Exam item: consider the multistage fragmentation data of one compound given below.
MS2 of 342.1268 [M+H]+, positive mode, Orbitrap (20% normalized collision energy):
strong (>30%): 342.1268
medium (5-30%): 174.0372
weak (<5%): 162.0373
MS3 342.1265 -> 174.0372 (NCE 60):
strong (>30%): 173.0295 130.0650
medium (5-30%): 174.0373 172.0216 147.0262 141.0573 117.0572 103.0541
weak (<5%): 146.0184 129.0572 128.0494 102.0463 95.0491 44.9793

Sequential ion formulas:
C18H20N3O2S+ -(C8H12N2O2)-> C10H8NS+
Question: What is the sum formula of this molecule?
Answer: C18H19N3O2S
Question: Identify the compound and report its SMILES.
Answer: Cc1noc(C)c1CCC(=O)NCc1cccnc1-c1cccs1
